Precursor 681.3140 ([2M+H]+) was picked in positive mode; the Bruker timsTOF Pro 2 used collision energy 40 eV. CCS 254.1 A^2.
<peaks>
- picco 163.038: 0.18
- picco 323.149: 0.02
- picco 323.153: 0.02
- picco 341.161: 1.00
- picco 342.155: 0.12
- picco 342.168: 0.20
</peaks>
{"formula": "C18H20N4O3", "smiles": "N(c1cccnn1)C1CCN(C(=O)c2cccc3c2OCCO3)CC1"}
